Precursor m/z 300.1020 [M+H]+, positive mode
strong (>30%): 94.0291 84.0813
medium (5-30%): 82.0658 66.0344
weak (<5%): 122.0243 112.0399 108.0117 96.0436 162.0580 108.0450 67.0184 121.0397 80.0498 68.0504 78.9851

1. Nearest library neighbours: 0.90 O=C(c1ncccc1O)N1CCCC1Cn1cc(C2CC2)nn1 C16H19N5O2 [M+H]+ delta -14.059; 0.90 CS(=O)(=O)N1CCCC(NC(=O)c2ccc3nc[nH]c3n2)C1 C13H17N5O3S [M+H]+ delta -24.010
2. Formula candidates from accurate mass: C10H11F2N7O2 (+1.7 ppm), C12H17N3O4S (+2.5 ppm), C10H22NO5PS (-3.0 ppm), C9H16ClF2N5O2 (-4.5 ppm), C7H15F2N7O2S (-9.6 ppm); 43 CHNOPSFCl formulas within 10 ppm
3. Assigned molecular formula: C12H17N3O4S
4. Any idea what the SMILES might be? CS(=O)(=O)N1CCC(CNC(=O)c2ncccc2O)C1
5. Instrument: Bruker timsTOF Pro 2
6. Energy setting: 60 eV
7. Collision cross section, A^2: 159.6
